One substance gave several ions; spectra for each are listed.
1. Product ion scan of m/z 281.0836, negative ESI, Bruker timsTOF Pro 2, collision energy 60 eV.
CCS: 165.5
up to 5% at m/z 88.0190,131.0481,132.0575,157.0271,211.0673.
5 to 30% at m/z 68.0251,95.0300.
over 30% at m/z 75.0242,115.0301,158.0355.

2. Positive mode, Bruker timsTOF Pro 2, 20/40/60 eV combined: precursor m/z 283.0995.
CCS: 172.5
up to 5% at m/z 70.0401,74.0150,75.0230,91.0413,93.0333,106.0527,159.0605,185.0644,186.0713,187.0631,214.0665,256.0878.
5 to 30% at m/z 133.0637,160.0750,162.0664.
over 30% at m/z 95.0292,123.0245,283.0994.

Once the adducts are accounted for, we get 282.0909 from 281.0836 as [M-H]-; 282.0922 from 283.0995 as [M+H]+.
Write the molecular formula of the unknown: C15H11FN4O
Label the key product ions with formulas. from the [M+H]+ precursor, 123.0245 C7H4FO+; 95.0292 C6H4F+; 75.0230 C6H3+
SMILES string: O=C(Nc1cccc(-n2cnnc2)c1)c1cccc(F)c1
